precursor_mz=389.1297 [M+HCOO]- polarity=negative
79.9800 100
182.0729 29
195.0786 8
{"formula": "C17H20N4O2S", "rdbe": "10", "smiles": "Cc1cccc2c(N3CCC(CS(N)(=O)=O)CC3)c(C#N)cnc12", "instrument": "Bruker timsTOF Pro 2", "collision_energy": "60 eV", "ccs": "191.1"}
